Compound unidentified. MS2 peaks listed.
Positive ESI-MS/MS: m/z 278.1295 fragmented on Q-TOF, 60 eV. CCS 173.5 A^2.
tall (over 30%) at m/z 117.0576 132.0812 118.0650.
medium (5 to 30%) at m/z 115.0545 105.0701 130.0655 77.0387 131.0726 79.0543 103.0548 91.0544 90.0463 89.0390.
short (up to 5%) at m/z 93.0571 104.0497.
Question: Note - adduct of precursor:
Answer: [M+H]+
Question: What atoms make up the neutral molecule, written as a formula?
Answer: C17H15N3O
Question: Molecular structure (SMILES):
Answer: N#Cc1cccc(NC(=O)CN2CCc3ccccc32)c1
